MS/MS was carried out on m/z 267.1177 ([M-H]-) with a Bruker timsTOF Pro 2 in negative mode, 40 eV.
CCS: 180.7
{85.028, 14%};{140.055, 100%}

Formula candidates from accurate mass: C13H20N2O2S (+1.6 ppm), C10H18F2N2O4 (+5.6 ppm), C10H19ClF2N4 (-6.2 ppm); 19 CHNOPSFCl formulas within 10 ppm. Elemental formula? C13H20N2O2S. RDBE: 5. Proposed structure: CC(C)(C)c1ncc(C(=O)NC2(CCO)CC2)s1.
